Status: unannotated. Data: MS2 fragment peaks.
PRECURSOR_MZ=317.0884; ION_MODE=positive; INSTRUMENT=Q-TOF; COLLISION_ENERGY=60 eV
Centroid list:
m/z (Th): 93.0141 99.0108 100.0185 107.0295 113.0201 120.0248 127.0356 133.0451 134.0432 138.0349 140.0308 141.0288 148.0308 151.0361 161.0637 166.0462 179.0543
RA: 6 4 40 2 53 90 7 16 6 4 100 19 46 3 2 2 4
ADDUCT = [M+H]+
FORMULA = C12H14F2N4O2S
SMILES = CN(C)S(=O)(=O)CCc1cn(-c2c(F)cccc2F)nn1
